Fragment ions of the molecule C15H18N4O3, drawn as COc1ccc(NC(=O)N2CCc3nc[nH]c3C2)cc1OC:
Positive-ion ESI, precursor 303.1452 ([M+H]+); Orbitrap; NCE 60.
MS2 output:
53.0384: 5
80.0492: 39 C5H6N+
81.0445: 5 C4H5N2+
83.0601: 16 C4H7N2+
95.0601: 100 C5H7N2+
97.0758: 4 C5H9N2+
107.0602: 56 C6H7N2+
123.0551: 6
124.0868: 11 C6H10N3+
149.0233: 6 C8H5O3+
150.0661: 15 C7H8N3O+
152.0705: 11 C8H10NO2+
